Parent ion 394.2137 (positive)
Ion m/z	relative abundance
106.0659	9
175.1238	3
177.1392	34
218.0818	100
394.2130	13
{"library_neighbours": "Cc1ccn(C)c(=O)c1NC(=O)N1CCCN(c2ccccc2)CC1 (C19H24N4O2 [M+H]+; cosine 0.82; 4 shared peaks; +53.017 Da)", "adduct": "[M+H]+", "neutral_mass": "393.2052", "formula": "C23H27N3O3", "fragments": "218.0818 C12H12NO3+, 177.1392 C11H17N2+, 175.1238 C11H15N2+, 106.0659 C7H8N+", "rdbe": "12", "smiles": "Cc1cccc(N2CCN(Cc3ccc(NC(=O)C4CC4C(=O)O)cc3)CC2)c1", "name": "rac-(1R,2R)-2-[(4-{[4-(3-methylphenyl)piperazin-1-yl]methyl}phenyl)carbamoyl]cyclopropane-1-carboxylic acid", "instrument": "Bruker timsTOF Pro 2", "collision_energy": "20 eV", "ccs": "210.6"}
